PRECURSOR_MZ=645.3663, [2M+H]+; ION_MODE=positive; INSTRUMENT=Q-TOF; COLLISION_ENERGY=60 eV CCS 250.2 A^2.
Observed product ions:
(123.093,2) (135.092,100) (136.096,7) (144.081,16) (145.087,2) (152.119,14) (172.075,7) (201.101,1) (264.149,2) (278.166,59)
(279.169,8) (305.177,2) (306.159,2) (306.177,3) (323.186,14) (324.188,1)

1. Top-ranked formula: C19H22N4O
2. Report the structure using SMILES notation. Cc1cccc2c(CC(=O)NCc3[nH]nc4c3CCCC4)c[nH]c12
